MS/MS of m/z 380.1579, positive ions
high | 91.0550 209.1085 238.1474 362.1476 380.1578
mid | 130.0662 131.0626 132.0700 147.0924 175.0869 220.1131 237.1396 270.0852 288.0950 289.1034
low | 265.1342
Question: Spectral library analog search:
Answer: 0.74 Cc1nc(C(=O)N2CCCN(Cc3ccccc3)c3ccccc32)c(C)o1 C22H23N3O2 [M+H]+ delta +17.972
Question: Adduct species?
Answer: [M+H]+
Question: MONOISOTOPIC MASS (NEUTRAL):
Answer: 379.1496
Question: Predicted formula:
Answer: C22H19F2N3O
Question: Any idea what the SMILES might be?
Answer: O=C(c1ncc(F)cc1F)N1CCCN(Cc2ccccc2)c2ccccc21
Question: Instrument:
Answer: Bruker timsTOF Pro 2
Question: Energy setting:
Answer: stepped 20/40/60 eV
Question: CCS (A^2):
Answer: 180.6
